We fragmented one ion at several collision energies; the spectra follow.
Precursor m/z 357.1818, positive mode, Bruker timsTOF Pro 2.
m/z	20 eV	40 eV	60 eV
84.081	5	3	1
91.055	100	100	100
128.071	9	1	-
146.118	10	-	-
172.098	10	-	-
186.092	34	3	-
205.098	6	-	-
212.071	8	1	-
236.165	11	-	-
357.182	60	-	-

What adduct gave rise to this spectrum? [M+H]+. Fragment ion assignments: 186.092 C12H12NO+, 91.055 C7H7+. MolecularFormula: C20H24N2O4. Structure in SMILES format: C(O)COC1CCCN(C(=O)c2ccc(OCc3ccccc3)nc2)C1.
